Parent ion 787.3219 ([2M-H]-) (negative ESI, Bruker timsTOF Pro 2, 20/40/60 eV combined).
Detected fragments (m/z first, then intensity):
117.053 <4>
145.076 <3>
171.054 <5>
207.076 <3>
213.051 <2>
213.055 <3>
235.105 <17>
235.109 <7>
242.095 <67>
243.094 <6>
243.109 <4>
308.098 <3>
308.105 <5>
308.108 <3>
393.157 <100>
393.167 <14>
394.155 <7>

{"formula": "C21H22N4O4", "fragments": "393.157 C21H21N4O4-, 308.105 C17H14N3O3-, 242.095 C13H12N3O2-, 235.109 C12H15N2O3-", "smiles": "O=C(CN(CC)C(=O)CNc1ccc(C#N)cc1)Nc1ccc2c(c1)OCCO2"}
